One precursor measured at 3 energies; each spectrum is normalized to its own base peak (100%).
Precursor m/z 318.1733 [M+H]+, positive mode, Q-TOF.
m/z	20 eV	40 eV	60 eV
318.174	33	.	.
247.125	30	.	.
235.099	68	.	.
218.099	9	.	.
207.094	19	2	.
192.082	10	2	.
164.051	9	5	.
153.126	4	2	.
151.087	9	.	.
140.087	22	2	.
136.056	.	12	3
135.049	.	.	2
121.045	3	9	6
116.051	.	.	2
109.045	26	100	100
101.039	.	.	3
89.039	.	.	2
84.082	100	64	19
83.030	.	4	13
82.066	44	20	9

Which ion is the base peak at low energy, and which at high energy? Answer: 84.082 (C5H10N+) and 109.045 (C7H6F+), respectively.
{"formula": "C16H20FN5O", "smiles": "CN(Cc1ccccc1F)C(=O)c1cn(C2CCNCC2)nn1"}
